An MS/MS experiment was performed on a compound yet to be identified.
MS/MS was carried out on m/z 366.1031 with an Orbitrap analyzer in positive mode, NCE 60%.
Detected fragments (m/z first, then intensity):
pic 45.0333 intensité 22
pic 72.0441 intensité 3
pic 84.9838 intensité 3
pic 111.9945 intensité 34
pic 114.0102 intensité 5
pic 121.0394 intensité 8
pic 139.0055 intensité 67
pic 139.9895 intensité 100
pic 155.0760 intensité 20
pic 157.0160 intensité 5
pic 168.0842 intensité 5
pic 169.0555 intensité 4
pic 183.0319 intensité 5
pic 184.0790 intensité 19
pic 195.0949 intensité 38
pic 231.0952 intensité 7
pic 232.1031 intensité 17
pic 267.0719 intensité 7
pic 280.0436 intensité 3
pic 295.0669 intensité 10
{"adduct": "[M+H]+", "fragments": "195.0949 C10H15N2S+, 139.9895 C6H3ClNO+, 139.0055 C6H4ClN2+, 111.9945 C5H3ClN+, 45.0333 C2H5O+", "formula": "C17H20ClN3O2S", "smiles": "CC(C)(C)c1csc(C2CN(C(=O)c3ccncc3Cl)CCO2)n1"}
